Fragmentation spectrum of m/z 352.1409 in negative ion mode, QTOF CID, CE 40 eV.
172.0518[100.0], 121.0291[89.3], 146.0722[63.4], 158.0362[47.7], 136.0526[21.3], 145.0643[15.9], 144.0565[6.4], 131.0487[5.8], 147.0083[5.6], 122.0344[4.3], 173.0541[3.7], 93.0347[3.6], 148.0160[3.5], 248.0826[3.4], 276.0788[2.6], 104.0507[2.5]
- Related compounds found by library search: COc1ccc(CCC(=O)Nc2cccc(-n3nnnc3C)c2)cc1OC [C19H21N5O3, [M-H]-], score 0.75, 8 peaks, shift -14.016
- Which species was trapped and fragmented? [M-H]-
- Proposed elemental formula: C18H19N5O3
- Name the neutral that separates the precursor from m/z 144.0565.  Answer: C10H12N2O3
- Record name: 2-(2,5-dimethoxyphenyl)-N-[4-methyl-3-(1H-1,2,3,4-tetrazol-1-yl)phenyl]acetamide
- Any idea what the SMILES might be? COc1ccc(OC)c(CC(=O)Nc2ccc(C)c(-n3cnnn3)c2)c1
